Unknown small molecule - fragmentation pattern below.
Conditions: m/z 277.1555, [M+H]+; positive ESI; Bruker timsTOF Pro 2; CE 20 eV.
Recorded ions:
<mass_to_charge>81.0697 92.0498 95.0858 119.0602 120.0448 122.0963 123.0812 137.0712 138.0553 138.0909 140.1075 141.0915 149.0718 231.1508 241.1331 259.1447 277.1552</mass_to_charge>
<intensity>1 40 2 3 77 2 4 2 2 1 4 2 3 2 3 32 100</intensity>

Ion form [M+H]+; neutral M computed as 277.1555 - 1.0073 = 276.1482.
Candidates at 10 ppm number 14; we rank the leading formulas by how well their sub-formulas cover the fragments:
C15H20N2O3 +3.0 ppm, 97%
C9H21N6O2P +6.7 ppm, 53%
C8H17FN8O2 +8.6 ppm, 51%
C15H20N2O3 explains the most fragment signal, so it is taken as the formula (+3.0 ppm, 7 rings plus double bonds).
Fragment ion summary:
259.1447 C15H19N2O2+, loss of water (H2O)
140.1075 C8H14NO+, loss of C7H7NO2
123.0812 C8H11O+, loss of C7H10N2O2
120.0448 C7H6NO+, loss of C8H15NO2
92.0498 C6H6N+, loss of C9H15NO3
Structural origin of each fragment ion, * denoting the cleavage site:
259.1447 *C(=O)CCC1CCCCN1C(=O)c1cccc(C)n1
120.0448 *C(=O)c1cccc(C)n1
92.0498 *c1cccc(C)n1
Identified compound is 3-[1-(6-methylpyridine-2-carbonyl)piperidin-2-yl]propanoic acid; C15H20N2O3; Cc1cccc(C(=O)N2CCCCC2CCC(=O)O)n1
